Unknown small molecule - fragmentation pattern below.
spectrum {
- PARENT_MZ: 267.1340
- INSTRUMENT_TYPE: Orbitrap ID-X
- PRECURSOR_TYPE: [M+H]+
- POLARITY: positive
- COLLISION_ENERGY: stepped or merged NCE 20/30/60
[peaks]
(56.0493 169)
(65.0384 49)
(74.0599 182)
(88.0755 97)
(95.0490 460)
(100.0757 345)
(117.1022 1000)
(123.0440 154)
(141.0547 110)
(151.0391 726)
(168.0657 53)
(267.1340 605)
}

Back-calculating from [M+H]+, 267.1340 - 1.0073 yields a neutral mass of 266.1267 Da.
7 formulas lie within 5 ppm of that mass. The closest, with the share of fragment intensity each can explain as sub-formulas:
C13H18N2O4 +0.2 ppm, 100%
C11H20F2N2OS +1.1 ppm, 95%
C8H19ClN6O2 +3.5 ppm, 55%
C10H19FN2O5 -4.0 ppm, 54%
C7H19N6O3P +4.1 ppm, 95%
Consensus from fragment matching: C13H18N2O4 (+0.2 ppm error, RDBE 6).
Fragment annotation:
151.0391 C8H7O3+, loss of C5H12N2O
117.1022 C5H13N2O+, loss of C8H6O3
100.0757 C5H10NO+, loss of C8H9NO3
95.0490 C6H7O+, loss of C7H12N2O3
74.0599 C3H8NO+, loss of C10H11NO3
Substructures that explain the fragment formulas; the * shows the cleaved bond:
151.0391 *C(=O)c1cc(OC)ccc1O
117.1022 *NCC1CNCCO1
100.0757 *CC1CNCCO1
95.0490 *c1ccc(O)c(*)c1
In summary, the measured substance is COc1ccc(O)c(C(=O)NCC2CNCCO2)c1, of composition C13H18N2O4.
